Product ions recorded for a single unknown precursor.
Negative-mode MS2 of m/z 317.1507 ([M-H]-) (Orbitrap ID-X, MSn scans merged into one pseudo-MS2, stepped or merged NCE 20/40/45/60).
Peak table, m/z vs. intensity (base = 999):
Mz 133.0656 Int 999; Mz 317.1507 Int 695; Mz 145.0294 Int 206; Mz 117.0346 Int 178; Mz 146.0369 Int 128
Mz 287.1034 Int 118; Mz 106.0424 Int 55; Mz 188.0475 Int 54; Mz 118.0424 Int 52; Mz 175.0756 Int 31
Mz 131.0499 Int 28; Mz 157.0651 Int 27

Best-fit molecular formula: C17H22N2O4. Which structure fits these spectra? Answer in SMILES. COc1ccccc1C1C(C(C)=O)=C(O)C(=O)N1CCN(C)C.
